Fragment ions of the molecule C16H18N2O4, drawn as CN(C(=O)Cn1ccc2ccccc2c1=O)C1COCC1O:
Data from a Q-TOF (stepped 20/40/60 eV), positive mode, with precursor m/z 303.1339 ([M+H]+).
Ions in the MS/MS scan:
**S, >30%** 158.062
**M, 5-30%** 262.097 272.131
CCS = 234.7
